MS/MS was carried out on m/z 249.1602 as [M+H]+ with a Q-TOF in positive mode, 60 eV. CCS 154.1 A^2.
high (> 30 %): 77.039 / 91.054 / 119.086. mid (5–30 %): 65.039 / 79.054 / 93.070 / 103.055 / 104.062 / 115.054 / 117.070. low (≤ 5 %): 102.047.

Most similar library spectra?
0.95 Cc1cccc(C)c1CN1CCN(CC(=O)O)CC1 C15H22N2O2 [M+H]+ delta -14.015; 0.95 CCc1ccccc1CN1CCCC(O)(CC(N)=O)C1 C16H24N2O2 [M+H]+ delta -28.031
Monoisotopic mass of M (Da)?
248.1525
Which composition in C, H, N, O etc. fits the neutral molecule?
C14H20N2O2
Formula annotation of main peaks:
119.086 C9H11+; 91.054 C7H7+; 77.039 C6H5+
To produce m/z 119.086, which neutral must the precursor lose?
C5H10N2O2
Any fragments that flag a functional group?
91.054 = benzyl/tropylium; 77.039 = phenyl
Groups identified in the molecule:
amide; tertiary amine; benzene ring; morpholine
Write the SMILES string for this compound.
Cc1cccc(C)c1CN1CCOC(C(N)=O)C1
What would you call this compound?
4-[(2,6-dimethylphenyl)methyl]morpholine-2-carboxamide
